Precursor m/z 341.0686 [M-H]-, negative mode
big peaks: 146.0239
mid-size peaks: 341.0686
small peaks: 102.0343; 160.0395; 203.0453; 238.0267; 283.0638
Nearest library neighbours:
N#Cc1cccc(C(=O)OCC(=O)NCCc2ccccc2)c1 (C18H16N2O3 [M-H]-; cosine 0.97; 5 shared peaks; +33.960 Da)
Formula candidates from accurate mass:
C10H18F4O6S (-0.4 ppm), C11H12ClFN8O2 (+0.9 ppm), C11H20ClFN4OS2 (+2.2 ppm), C13H20F2O4S2 (-3.6 ppm), C18H15ClN2O3 (-3.6 ppm); 50 CHNOPSFCl formulas within 5 ppm
What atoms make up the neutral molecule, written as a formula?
C18H15ClN2O3
Enter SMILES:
N#Cc1ccc(C(=O)OCC(=O)NCCc2ccc(Cl)cc2)cc1
Instrument:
Orbitrap ID-X
Which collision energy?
NCE 15
